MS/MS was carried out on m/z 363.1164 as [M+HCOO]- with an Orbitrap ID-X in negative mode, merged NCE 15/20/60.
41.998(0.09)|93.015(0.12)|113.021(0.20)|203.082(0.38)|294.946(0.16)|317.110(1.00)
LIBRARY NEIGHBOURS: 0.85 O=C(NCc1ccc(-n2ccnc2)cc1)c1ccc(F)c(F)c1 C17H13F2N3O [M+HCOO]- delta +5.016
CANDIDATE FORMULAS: C17H16F2N2O2 (+0.7 ppm), C7H14F4N8O2 (+1.9 ppm), C12H14N8O3 (-2.2 ppm), C11H22Cl2F2N4 (-2.4 ppm), C12H17ClF2N6 (+3.4 ppm); 29 CHNOPSFCl formulas within 5 ppm
FORMULA: C17H16F2N2O2
PRECURSOR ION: C18H17F2N2O4-
FRAGMENTS: 317.110 C17H15F2N2O2-, 203.082 C11H11N2O2-, 113.021 C6H3F2-, 93.015 C6H2F-, 41.998 CNO-
DIAGNOSTIC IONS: 41.998 = cyanate
SMILES: CCNC(=O)c1ccc(C)c(NC(=O)c2cccc(F)c2F)c1
